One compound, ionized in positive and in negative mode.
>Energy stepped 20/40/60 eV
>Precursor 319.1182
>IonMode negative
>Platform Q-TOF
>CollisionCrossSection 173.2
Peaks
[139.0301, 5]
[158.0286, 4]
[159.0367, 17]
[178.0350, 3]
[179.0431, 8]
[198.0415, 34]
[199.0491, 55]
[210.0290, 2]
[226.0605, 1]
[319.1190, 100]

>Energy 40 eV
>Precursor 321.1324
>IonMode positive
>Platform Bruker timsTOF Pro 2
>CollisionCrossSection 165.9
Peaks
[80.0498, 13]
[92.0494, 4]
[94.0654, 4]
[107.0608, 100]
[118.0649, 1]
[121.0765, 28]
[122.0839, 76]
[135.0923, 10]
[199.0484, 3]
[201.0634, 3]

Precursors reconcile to 320.1255 from 319.1182 as [M-H]-; 320.1251 from 321.1324 as [M+H]+.
{"formula": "C16H15F3N4", "fragments": "from the [M-H]- precursor, 199.0491 C9H6F3N2-, 198.0415 C9H5F3N2-, 179.0431 C9H5F2N2-, 159.0367 C9H4FN2-, 139.0301 C9H3N2-", "smiles": "CN(Cc1ccncc1)Cc1nc2cc(C(F)(F)F)ccc2[nH]1", "name": "methyl[(pyridin-4-yl)methyl]{[5-(trifluoromethyl)-1H-1,3-benzodiazol-2-yl]methyl}amine"}
